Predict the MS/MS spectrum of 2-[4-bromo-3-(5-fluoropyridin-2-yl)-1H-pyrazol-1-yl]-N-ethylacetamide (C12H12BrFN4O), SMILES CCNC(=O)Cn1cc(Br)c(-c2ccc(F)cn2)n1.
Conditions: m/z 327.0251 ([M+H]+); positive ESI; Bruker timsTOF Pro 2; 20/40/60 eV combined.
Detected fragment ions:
above 30% of base peak: 253.9731 327.0257
5-30%: 96.0252 121.0329 147.0360 148.0439 175.0545 199.9512
CCS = 165.8
